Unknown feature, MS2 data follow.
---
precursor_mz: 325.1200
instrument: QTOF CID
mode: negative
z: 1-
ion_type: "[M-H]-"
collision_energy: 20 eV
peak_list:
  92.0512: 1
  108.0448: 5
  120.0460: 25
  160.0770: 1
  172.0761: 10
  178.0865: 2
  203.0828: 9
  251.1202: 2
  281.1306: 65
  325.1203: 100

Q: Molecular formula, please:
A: C18H18N2O4
Q: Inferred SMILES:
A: O=C(O)c1cccc(C(=O)NC2CCCOC2c2ccncc2)c1
